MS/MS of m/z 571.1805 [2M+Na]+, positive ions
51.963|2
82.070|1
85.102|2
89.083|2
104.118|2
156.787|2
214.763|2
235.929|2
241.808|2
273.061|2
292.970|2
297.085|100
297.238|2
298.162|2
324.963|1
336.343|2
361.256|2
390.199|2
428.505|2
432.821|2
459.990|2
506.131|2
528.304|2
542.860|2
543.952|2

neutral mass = 274.0954
formula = C14H14N2O4
precursor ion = C28H28N4NaO8+
smiles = Cc1ccc2oc(C(=O)N3CCCC3C(=O)O)cc2n1
instrument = Bruker timsTOF Pro 2
collision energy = 20/40/60 eV combined
ccs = 285.7
